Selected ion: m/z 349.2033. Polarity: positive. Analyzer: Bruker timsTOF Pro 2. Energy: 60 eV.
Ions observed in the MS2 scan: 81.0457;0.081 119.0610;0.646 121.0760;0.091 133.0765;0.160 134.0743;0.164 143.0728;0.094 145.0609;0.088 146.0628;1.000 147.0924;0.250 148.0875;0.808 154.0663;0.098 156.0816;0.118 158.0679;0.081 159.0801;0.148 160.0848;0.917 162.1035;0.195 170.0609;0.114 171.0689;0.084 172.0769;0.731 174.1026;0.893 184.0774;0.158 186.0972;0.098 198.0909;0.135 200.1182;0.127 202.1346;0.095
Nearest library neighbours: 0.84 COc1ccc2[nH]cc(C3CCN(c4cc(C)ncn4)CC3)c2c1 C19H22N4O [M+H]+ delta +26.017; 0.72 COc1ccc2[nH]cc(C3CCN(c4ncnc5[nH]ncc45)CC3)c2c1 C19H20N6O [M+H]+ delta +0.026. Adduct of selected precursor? [M+H]+. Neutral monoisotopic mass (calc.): 348.1950. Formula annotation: C21H24N4O. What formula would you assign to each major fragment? 174.1026 C10H12N3+, 172.0769 C11H10NO+, 148.0875 C8H10N3+. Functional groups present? methoxy; benzene ring; indole; piperidine; pyrimidine. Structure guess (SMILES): COc1ccc2[nH]cc(C3CCN(c4ccnc(C5CC5)n4)CC3)c2c1.
